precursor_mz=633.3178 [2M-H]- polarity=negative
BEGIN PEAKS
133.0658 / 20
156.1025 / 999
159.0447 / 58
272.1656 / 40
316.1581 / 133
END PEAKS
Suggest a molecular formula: C18H23NO4
Determine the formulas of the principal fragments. 272.1656 C17H22NO2-; 159.0447 C10H7O2-; 156.1025 C8H14NO2-
What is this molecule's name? 3-[1-(3,4-dihydro-2H-1-benzopyran-4-carbonyl)piperidin-3-yl]propanoic acid
Output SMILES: O=C(O)CCC1CCCN(C(=O)C2CCOc3ccccc32)C1
Which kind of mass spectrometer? Bruker timsTOF Pro 2
CE: 60 eV
Collision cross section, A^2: 244.1
